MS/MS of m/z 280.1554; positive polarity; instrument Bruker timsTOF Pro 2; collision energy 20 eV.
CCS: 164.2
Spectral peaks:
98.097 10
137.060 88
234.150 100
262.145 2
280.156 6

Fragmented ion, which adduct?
[M+H]+
Assigned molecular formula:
C15H21NO4
Tentative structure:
CCc1oc(C(=O)NC2(C(=O)O)CCCCC2)cc1C
